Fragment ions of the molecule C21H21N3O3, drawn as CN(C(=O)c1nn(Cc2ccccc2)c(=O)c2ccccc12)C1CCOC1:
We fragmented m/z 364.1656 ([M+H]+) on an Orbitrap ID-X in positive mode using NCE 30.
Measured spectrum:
71.0490 ... 3 C4H7O+ | 84.0806 ... 6 C5H10N+ | 91.0541 ... 83 C7H7+ | 130.0287 ... 26 C8H4NO+ | 235.0869 ... 7 C15H11N2O+ | 263.0820 ... 5 C16H11N2O2+ | 281.0925 ... 100 | 364.1658 ... 17 C21H22N3O3+
